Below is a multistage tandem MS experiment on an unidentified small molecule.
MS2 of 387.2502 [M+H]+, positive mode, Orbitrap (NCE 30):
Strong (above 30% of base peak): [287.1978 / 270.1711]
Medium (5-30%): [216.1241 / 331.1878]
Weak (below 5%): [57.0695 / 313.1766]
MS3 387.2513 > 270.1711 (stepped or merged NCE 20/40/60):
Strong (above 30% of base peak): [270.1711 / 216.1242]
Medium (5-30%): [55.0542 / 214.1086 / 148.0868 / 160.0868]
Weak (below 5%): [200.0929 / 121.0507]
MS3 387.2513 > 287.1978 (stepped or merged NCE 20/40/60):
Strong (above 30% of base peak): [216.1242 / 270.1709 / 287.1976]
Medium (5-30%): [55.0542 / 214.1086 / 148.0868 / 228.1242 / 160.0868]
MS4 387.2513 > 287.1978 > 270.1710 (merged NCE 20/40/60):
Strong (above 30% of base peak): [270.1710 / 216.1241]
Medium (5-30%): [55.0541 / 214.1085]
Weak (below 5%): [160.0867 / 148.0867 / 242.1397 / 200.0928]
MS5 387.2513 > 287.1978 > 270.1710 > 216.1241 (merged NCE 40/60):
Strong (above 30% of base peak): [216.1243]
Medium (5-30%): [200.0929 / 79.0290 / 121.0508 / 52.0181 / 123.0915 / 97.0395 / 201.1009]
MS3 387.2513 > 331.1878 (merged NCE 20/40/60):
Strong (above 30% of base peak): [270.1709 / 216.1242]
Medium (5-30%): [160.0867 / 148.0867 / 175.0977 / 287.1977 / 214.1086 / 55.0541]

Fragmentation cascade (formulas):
C20H31N6O2+ -(C5H11NO2)-> C15H20N5+
C20H31N6O2+ -(C5H8O2)-> C15H23N6+ -(H3N)-> C15H20N5+ -(C4H6)-> C11H14N5+
C20H31N6O2+ -(C4H8)-> C16H23N6O2+
{"formula": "C20H30N6O2", "smiles": "Cc1nn(-c2nccnc2N2CCC(NC(=O)OC(C)(C)C)CC2)c(C)c1C"}
